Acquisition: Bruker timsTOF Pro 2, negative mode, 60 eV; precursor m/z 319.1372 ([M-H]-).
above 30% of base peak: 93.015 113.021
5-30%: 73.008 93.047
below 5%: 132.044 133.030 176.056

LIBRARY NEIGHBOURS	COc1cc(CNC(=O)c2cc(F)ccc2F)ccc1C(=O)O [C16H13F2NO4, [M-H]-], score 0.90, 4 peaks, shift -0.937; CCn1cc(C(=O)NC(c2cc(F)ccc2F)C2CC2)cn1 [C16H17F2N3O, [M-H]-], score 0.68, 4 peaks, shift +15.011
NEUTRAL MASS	320.1449
CANDIDATE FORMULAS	C16H18F2N4O (-1.2 ppm), C15H22F2O5 (+3.0 ppm), C15H26Cl2N2O (+7.1 ppm); 39 CHNOPSFCl formulas within 10 ppm
FORMULA	C16H18F2N4O
PRECURSOR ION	C16H17F2N4O-
FRAGMENTS	113.021 C6H3F2-, 93.015 C6H2F-, 73.008 C6H-
GROUPS	urea; benzene ring; pyrimidine; aryl fluoride
SMILES	CCC(NC(=O)NCc1ccnc(C)n1)c1cc(F)ccc1F
